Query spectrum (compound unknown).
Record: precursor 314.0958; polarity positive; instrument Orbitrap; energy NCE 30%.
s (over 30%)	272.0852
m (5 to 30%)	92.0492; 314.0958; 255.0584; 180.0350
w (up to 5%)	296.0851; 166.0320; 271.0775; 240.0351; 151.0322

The [M+H]+ assignment implies a neutral mass of 314.0958 - 1.0073 = 313.0885 Da.
My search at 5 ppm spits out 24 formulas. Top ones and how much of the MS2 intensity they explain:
C16H15N3O2S +0.1 ppm, 100%
C8H17ClFN7OS -0.8 ppm, 97%
C15H17ClFNO3 +1.4 ppm, 98%
C9H18ClFN5O2P +4.7 ppm, 96%
Tie-break: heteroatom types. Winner C16H15N3O2S (+0.1 ppm, RDBE 11); runner-up C15H17ClFNO3 needs more element kinds.
Explaining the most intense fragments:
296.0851 C16H14N3OS+, loss of water (H2O)
272.0852 C14H14N3OS+, loss of ketene (C2H2O)
255.0584 C14H11N2OS+, loss of C2H5NO
180.0350 C8H8N2OS+, loss of C8H8NO
92.0492 C6H6N+, loss of C10H10N2O2S
The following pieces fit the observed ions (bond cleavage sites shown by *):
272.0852 *N(Cc1cccnc1)c1nc2c(OC)cccc2s1
180.0350 *N(*)c1nc2c(OC)cccc2s1
92.0492 *Cc1cccnc1
Verdict: COc1cccc2sc(N(Cc3cccnc3)C(C)=O)nc12 (formula C16H15N3O2S).
